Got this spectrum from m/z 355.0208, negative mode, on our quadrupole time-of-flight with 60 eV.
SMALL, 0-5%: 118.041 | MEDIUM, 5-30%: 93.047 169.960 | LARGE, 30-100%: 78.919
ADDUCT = [M-H]-
FORMULA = C16H13BrN4O
SMILES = Cc1c(C(=O)Nc2cccnc2)cnn1-c1ccc(Br)cc1
